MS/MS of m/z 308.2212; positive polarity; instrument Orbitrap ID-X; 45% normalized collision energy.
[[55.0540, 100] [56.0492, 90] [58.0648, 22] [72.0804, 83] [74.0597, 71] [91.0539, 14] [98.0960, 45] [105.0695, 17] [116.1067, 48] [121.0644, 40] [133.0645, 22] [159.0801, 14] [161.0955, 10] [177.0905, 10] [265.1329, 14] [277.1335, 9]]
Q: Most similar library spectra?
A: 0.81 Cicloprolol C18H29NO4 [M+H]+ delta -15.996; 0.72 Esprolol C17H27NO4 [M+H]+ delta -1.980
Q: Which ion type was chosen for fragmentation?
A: [M+H]+
Q: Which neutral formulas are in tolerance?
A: C13H30ClN5O (+0.1 ppm), C12H30N5O2P (+0.7 ppm), C11H26FN7O2 (+2.4 ppm), C18H29NO3 (-2.7 ppm); 6 CHNOPSFCl formulas within 5 ppm
Q: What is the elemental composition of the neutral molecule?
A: C18H29NO3
Q: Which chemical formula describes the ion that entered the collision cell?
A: C18H30NO3+
Q: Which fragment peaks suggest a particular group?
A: 91.0539 = benzyl/tropylium
Q: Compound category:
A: Benzenoids > Phenols > Tyrosols and derivatives
Q: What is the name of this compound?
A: Levobetaxolol
Q: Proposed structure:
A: CC(C)NCC(O)COc1ccc(CCOCC2CC2)cc1
